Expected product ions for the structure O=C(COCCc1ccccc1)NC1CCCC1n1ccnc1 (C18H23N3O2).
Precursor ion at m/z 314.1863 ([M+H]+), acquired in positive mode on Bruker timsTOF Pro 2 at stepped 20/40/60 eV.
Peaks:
**big peaks (>30%)** 105.070 [C8H9+]	314.187 [C18H24N3O2+]
**mid-size peaks (5-30%)** 69.045 [C3H5N2+]	77.039 [C6H5+]	79.054 [C6H7+]	84.081 [C5H10N+]	96.081 [C6H10N+]	103.055 [C8H7+]
**small peaks (<5%)** 218.154 [C14H20NO+]	246.149 [C15H20NO2+]
Collision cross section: 168.7
